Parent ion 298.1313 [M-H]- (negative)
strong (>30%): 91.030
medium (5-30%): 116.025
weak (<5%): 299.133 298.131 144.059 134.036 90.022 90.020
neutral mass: 299.1382
formula: C15H17N5O2
rdbe: 10
groups: amide; nitrile; imidazole
smiles: CCn1ccnc1C1OCCC1NC(=O)c1c[nH]c(C#N)c1
name: 5-cyano-N-[(2S,3S)-2-(1-ethyl-1H-imidazol-2-yl)oxolan-3-yl]-1H-pyrrole-3-carboxamide
instrument: Bruker timsTOF Pro 2
collision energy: 40 eV
ccs: 175.7
